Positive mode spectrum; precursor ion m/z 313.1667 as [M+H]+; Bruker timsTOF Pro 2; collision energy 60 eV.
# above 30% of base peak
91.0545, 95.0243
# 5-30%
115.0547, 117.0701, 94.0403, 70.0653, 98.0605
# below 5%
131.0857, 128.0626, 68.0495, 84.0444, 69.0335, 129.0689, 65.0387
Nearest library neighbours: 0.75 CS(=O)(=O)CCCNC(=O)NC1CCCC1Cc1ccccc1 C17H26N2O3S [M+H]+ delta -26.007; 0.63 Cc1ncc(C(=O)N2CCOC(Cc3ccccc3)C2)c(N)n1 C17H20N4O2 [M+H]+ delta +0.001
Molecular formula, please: C17H20N4O2
Which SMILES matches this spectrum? O=C(NC1CCN(CCCc2ccccc2)C1=O)c1cc[nH]n1
